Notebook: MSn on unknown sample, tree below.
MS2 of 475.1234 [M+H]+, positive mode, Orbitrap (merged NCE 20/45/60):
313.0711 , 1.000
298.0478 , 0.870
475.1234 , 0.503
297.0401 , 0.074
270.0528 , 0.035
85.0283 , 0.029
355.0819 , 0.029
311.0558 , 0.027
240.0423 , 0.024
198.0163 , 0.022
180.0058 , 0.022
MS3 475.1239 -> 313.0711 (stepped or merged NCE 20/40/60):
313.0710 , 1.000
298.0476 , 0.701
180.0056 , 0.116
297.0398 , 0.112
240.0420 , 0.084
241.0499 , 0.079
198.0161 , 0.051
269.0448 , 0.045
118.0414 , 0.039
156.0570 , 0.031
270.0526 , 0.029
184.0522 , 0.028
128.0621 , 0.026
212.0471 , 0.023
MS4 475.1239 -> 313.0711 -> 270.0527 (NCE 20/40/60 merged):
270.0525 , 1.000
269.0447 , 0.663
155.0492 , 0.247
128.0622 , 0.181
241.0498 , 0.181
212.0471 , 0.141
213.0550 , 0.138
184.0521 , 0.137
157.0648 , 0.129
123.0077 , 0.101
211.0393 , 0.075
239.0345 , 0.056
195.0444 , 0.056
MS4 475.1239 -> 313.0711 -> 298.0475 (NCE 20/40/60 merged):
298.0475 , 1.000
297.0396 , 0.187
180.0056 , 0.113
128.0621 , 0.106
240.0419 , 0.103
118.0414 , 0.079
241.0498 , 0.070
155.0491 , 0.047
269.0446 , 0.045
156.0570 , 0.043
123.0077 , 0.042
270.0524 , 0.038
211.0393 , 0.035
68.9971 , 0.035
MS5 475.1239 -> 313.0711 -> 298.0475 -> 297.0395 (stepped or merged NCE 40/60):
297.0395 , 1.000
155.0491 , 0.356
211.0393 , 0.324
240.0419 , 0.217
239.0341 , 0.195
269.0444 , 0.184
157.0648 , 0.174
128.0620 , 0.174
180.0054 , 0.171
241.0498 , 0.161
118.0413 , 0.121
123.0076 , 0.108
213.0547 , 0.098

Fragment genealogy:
C23H23O11+ -(C6H10O5)-> C17H13O6+ -(C2H3O)-> C15H10O5+
C23H23O11+ -(C6H10O5)-> C17H13O6+ -(CH3)-> C16H10O6+ -(H)-> C16H9O6+
Q: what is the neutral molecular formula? C23H22O11
Class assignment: Isoflavonoids / Isoflavonoid O-glycosides
Q: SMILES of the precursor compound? C1(O)C(O)C(CO)OC(Oc2ccc(-c3coc4cc5c(c(OC)c4c3=O)OCO5)cc2)C1O
Best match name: 5-Methoxy-4'-(beta-D-glucopyranosyloxy)-6,7-(methylenedioxy)isoflavone
